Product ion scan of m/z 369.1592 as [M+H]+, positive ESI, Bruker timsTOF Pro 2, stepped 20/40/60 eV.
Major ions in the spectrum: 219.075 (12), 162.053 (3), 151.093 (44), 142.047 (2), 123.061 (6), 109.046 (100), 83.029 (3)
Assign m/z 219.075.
C9H10F3N2O+
What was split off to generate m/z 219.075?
C10H11F
Which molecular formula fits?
C19H20F4N2O
Substructures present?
amide, secondary amine, benzene ring, trifluoromethyl, aryl fluoride
What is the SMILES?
CC(C)C(NCC(=O)Nc1ccccc1C(F)(F)F)c1ccc(F)cc1
